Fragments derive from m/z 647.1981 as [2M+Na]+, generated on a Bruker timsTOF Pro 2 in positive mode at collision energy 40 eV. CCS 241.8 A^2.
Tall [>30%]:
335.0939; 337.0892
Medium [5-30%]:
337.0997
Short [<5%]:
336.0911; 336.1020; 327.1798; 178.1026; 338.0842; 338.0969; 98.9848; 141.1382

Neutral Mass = 312.1041
Formula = C15H18ClFN2O2
Precursor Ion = C30H36Cl2F2N4NaO4+
Groups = amide; lactam; benzene ring; aryl fluoride; aryl chloride
Smiles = CC(C)(CNC(=O)C1CCC(=O)N1)c1c(F)cccc1Cl
Name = N-[2-(2-chloro-6-fluorophenyl)-2-methylpropyl]-5-oxopyrrolidine-2-carboxamide
